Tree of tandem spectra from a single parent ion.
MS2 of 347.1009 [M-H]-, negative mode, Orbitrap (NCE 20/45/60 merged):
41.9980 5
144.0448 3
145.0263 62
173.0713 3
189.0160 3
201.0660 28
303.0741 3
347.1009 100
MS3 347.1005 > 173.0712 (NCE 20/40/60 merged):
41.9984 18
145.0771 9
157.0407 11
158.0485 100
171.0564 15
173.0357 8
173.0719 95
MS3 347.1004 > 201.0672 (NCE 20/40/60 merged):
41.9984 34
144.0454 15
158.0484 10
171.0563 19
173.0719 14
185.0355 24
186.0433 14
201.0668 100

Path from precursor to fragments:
C18H14F3N2O2- -(C8H5F3O)-> C10H9N2O-
C18H14F3N2O2- -(C7H5F3)-> C11H9N2O2-
{"formula": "C18H15F3N2O2", "smiles": "CN1C(=O)CCc2cc(NC(=O)c3ccc(C(F)(F)F)cc3)ccc21"}
